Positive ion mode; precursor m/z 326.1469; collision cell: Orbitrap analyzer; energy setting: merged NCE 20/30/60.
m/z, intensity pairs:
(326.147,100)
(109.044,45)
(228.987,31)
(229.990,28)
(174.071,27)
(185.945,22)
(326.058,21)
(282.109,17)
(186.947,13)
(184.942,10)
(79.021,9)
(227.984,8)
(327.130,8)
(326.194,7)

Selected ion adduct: [M+Na]+. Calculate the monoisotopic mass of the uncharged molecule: 303.1583. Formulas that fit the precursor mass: C12H25F3NO2P (+0.6 ppm), C16H21N3O3 (-2.0 ppm), C8H23ClFN7O2 (-3.0 ppm), C16H24ClF2N (+3.8 ppm); 11 CHNOPSFCl formulas within 5 ppm. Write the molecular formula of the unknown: C16H21N3O3. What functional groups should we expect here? amide; furan. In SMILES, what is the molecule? CC(C)c1noc(C2(NC(=O)c3ccoc3)CCCCC2)n1. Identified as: N-{1-[3-(PROPAN-2-YL)-1,2,4-OXADIAZOL-5-YL]CYCLOHEXYL}FURAN-3-CARBOXAMIDE.
